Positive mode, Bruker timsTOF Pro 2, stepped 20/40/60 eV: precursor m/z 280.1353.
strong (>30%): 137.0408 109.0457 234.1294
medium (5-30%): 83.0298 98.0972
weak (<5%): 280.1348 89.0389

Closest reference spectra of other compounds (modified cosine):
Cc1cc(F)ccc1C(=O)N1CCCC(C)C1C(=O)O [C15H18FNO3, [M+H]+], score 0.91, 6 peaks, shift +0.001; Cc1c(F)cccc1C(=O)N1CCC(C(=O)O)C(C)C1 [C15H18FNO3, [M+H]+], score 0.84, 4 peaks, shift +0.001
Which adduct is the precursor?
[M+H]+
Possible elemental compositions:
C12H19F2NO4 (-0.7 ppm), C15H18FNO3 (+3.4 ppm), C13H20F3NS (+4.2 ppm), C13H15F2N5 (-5.5 ppm); 18 CHNOPSFCl formulas within 10 ppm
Best-fit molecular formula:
C15H18FNO3
Major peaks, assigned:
234.1294 C14H17FNO+; 137.0408 C8H6FO+; 109.0457 C7H6F+; 98.0972 C6H12N+
Report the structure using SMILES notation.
Cc1cc(F)cc(C(=O)N2CCCC(C)C2C(=O)O)c1
